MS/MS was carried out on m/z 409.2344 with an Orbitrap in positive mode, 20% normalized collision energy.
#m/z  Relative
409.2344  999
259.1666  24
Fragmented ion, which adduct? [M+H]+
Possible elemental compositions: C22H28N6O2 (-0.6 ppm), C17H29ClN10 (+1.5 ppm), C21H32N2O6 (+2.7 ppm), C20H33N4O3P (-4.7 ppm), C16H33ClN6O4 (+4.8 ppm); 39 CHNOPSFCl formulas within 5 ppm
Molecular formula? C22H28N6O2
Compound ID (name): 1-(4-{3-METHYL-5-PROPYL-[1,2,4]TRIAZOLO[4,3-A]PYRIMIDIN-7-YL}PIPERAZIN-1-YL)-2-PHENOXYPROPAN-1-ONE
Compound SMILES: c1ccc(OC(C)C(=O)N2CCN(c3cc(CCC)n4c(C)nnc4n3)CC2)cc1
